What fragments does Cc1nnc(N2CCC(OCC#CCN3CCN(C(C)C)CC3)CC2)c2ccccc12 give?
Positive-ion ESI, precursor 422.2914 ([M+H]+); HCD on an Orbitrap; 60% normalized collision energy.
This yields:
mass I(rel) assignment
70.065 9 C4H8N+
98.096 8 C6H12N+
126.115 7 C7H14N2+
141.139 9 C8H17N2+
160.087 8 C9H10N3+
172.087 100 C10H10N3+
198.102 44 C12H12N3+
226.134 51 C14H16N3+
242.129 7 C14H16N3O+
244.145 10 C14H18N3O+
296.176 11 C18H22N3O+
